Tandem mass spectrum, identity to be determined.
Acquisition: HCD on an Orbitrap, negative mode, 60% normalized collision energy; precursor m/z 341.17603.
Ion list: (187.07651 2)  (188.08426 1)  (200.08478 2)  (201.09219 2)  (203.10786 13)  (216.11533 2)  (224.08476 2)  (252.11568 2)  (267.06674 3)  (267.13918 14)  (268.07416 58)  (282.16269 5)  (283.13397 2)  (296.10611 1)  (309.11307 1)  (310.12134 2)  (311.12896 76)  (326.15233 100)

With [M-H]- as the ion type, we get M = 341.17603 + 1.0073 = 342.1833.
Candidates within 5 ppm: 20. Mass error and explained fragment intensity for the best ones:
C21H26O4 +0.6 ppm, 99%
C9H27ClN10S +1.1 ppm, 85%
C19H28F2OS +1.2 ppm, 84%
C13H30N2O6S +2.5 ppm, 89%
m/z 216.11533 cannot arise from C13H30N2O6S, but from C21H26O4 it is readily C14H16O2-.
Best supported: C21H26O4, mass error +0.6 ppm, RDBE 9.
The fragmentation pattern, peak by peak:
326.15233 C20H22O4-, loss of a methyl radical (CH3)
311.12896 C19H19O4-, loss of C2H6
268.07416 C16H12O4-, loss of C5H13
267.13918 C18H19O2-, loss of C3H6O2 (methyl acetate or propionic acid)
203.10786 C13H15O2-, loss of C8H10O2
Answer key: Neotriptophenolide (C21H26O4); SMILES COc1c(C(C)C)cc(O)c2c1CCC1C3=C(CCC21C)C(=O)OC3
Predicted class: Steroids and steroid derivatives
Family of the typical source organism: Celastraceae
